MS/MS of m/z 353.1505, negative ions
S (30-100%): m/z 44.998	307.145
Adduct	[M+HCOO]-
Formula	C19H20N2O2
Groups	amide; methoxy; benzene ring; indole
Smiles	COc1ccc(C)cc1NC(=O)CCc1cccc2[nH]ccc12
Name	3-(1H-INDOL-4-YL)-N-(2-METHOXY-5-METHYLPHENYL)PROPANAMIDE
Instrument	Orbitrap ID-X
Collision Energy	NCE 20%
